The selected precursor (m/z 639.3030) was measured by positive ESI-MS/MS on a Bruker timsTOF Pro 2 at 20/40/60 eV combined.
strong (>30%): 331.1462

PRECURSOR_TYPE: [2M+Na]+. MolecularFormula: C16H24N2O2S.
